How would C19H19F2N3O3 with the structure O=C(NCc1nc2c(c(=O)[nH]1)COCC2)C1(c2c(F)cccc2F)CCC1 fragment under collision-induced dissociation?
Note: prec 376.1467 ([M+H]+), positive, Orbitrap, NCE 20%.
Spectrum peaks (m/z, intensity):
167.0668:100[C10H9F2+] 182.0926:13[C8H12N3O2+] 192.0770:7[C9H10N3O2+] 358.1361:6[C19H18F2N3O2+] 376.1468:90[C19H20F2N3O3+]
